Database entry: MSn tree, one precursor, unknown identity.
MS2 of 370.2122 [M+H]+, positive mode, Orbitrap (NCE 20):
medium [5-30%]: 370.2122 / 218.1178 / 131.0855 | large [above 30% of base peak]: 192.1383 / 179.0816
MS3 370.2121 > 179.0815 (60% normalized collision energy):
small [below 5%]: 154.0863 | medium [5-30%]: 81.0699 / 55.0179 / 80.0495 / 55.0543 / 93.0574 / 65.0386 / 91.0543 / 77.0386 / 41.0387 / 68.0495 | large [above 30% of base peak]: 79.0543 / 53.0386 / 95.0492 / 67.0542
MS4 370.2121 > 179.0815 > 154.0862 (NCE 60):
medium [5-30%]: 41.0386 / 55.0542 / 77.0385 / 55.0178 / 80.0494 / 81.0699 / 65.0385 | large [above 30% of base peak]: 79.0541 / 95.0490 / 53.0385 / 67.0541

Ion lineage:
C21H28N3O3+ -(C12H17NO)-> C9H11N2O2+
{"formula": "C21H27N3O3", "smiles": "O=C(NCc1noc2c1CCCC2)N1CCOC(CCc2ccccc2)C1", "name": "2-(2-phenylethyl)-N-[(4,5,6,7-tetrahydro-1,2-benzoxazol-3-yl)methyl]morpholine-4-carboxamide"}
